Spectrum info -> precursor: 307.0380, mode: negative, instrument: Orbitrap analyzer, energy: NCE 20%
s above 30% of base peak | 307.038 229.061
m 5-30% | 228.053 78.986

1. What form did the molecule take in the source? [M-H]-
2. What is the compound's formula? C13H12N2O5S
3. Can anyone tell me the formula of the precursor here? C13H11N2O5S-
4. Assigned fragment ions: 229.061 C12H9N2O3-; 228.053 C12H8N2O3-; 78.986 CH3O2S-
5. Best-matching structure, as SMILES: CS(=O)(=O)Nc1ccc([N+](=O)[O-])cc1Oc1ccccc1
6. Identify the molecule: nimesulide
